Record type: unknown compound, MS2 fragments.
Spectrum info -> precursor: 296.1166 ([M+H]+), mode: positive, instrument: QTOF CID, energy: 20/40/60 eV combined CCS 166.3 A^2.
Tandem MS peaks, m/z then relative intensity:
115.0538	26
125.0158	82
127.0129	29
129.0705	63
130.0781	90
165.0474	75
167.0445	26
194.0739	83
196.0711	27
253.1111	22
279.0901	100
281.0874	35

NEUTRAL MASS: 295.1088
PRECURSOR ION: C14H19ClN3O2+
FRAGMENTS: 279.0901 C14H16ClN2O2+, 194.0739 C11H13ClN+, 130.0781 C10H10+
DIAGNOSTIC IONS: 125.0158 = chlorobenzyl
FORMULA: C14H18ClN3O2
SMILES: NC(=O)NC(=O)CCN1CCCC1c1ccc(Cl)cc1
